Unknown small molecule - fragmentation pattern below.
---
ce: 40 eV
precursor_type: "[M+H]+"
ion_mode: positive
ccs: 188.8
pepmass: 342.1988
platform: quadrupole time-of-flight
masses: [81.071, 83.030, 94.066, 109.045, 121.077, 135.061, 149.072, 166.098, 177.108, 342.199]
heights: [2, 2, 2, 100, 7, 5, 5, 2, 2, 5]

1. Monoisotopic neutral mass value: 341.1903
2. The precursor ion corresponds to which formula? C20H25FN3O+
3. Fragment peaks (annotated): 149.072 C8H9N2O+, 135.061 C9H8F+, 109.045 C7H6F+
4. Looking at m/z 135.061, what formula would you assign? C9H8F+
5. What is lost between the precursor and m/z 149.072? C12H16FN
6. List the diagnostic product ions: 109.045 = fluorobenzyl
7. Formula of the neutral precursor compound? C20H24FN3O
8. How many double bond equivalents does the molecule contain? 10
9. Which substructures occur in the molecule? amide, benzene ring, pyrazole, aryl fluoride
10. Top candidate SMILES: Cn1cc(C2CC2C(=O)NC(c2ccc(F)cc2)C2CCCC2)cn1
